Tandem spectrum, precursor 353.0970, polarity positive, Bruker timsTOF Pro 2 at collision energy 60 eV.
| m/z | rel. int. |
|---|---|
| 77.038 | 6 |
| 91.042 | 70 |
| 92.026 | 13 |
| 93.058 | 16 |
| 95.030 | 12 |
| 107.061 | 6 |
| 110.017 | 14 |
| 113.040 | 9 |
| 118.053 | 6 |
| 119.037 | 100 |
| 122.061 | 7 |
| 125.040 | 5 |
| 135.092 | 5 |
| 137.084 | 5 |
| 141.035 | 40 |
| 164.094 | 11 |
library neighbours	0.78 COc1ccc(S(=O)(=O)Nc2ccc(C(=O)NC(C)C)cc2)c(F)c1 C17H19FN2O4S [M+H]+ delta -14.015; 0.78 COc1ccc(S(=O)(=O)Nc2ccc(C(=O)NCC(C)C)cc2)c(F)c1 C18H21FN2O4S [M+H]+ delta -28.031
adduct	[M+H]+
candidate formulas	C9H17FN8O2S2 (-0.8 ppm), C16H17FN2O4S (+1.2 ppm), C16H15ClF2N4O (-1.5 ppm), C14H20ClF2N2O2P (-6.2 ppm), C9H17F4N4O4P (-7.5 ppm); 121 CHNOPSFCl formulas within 10 ppm
formula	C16H17FN2O4S
fragments	119.037 C7H5NO+; 110.017 C6H3FO+; 91.042 C6H5N+
smiles	CCNC(=O)c1ccc(NS(=O)(=O)c2ccc(OC)cc2F)cc1
